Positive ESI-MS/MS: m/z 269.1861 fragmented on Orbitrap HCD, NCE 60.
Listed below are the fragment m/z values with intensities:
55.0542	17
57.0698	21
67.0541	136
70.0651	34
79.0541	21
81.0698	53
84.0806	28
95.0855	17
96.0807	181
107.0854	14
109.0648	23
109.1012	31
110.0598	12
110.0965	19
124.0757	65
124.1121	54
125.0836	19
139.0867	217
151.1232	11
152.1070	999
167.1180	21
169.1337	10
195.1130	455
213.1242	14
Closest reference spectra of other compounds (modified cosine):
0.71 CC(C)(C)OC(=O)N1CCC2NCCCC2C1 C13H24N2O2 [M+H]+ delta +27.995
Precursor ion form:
[M+H]+
From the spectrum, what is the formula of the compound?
C14H24N2O3
Fragment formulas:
195.1130 C10H15N2O2+; 152.1070 C9H14NO+; 139.0867 C7H11N2O+
Please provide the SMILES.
CC(C)(C)OC(=O)N1CCC2(CCCNC2=O)CC1
